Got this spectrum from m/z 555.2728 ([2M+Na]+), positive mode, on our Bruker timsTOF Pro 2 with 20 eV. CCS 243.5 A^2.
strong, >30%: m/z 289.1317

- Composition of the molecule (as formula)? C17H18N2O
- Product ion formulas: 289.1317 C17H18N2NaO+
